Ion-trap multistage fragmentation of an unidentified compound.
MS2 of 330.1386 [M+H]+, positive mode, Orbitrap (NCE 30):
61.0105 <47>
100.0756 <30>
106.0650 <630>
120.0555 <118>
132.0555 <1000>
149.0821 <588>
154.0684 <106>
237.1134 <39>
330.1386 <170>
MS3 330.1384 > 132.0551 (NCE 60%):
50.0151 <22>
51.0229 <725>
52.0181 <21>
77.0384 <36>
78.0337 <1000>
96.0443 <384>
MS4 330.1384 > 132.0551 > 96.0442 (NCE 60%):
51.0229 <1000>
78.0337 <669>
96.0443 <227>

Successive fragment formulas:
C16H20N5OS+ -(C9H14N2OS)-> C7H6N3+
formula	C16H19N5OS
smiles	CSCCC(C(=O)NCc1nnc2ccccn12)n1cccc1
name	4-(methylsulfanyl)-2-(1H-pyrrol-1-yl)-N-([1,2,4]triazolo[4,3-a]pyridin-3-ylmethyl)butanamide
